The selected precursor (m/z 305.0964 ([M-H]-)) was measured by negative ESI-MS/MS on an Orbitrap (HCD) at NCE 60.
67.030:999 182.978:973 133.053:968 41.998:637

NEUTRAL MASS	306.1038
FORMULA	C15H18N2O3S
FRAGMENTS	67.030 C3H3N2-, 41.998 CNO-
DIAGNOSTIC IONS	41.998 = cyanate
SMILES	COc1cccc(C(CNC(=O)Nc2cccs2)OC)c1
